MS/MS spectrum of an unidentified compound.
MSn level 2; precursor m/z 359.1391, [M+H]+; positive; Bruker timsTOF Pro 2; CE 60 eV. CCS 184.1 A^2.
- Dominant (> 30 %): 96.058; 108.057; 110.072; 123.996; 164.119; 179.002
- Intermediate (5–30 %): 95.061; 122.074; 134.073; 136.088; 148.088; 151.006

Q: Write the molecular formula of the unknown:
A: C17H19ClN6O
Q: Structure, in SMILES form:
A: Cn1nccc1N1CCCC(NC(=O)c2n[nH]c3ccc(Cl)cc23)C1
